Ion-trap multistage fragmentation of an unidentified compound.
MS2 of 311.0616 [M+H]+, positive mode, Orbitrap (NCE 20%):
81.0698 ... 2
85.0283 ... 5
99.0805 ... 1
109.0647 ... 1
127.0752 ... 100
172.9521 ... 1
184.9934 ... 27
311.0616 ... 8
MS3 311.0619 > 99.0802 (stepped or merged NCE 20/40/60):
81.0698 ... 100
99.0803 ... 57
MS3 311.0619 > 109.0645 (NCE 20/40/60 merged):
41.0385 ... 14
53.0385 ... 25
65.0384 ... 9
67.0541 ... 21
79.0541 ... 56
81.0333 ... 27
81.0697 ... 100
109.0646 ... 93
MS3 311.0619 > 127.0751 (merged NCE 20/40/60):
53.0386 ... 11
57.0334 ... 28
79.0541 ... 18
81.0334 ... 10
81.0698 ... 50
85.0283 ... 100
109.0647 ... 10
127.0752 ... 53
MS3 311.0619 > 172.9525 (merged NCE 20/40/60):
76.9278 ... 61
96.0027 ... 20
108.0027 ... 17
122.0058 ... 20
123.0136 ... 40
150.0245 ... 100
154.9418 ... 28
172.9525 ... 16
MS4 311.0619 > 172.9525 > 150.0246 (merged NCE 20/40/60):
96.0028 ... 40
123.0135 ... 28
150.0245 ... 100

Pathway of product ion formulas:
C14H16ClN2O2S+ -(C8H5ClN2OS)-> C6H11O+
C14H16ClN2O2S+ -(C7H7ClN2OS)-> C7H9O+
C14H16ClN2O2S+ -(C7H5ClN2S)-> C7H11O2+
Formula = C14H15ClN2O2S
Smiles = O=C(CCC1CCCO1)Nc1nc2ccc(Cl)cc2s1
